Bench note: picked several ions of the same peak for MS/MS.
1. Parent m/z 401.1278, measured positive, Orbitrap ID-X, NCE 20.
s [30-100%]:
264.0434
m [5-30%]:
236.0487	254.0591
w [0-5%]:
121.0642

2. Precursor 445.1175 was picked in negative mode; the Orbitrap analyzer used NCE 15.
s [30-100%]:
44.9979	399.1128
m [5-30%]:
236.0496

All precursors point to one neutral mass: 400.1205 from 401.1278 as [M+H]+; 400.1193 from 445.1175 as [M+HCOO]-.
What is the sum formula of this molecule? C19H20N4O4S
What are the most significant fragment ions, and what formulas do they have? from the [M+HCOO]- precursor, 399.1128 C19H19N4O4S-, 236.0496 C10H10N3O2S-
2D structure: COc1cccc(CNC(=O)Cn2ncc3c(c2=O)N(C2CC2)C(=O)CS3)c1
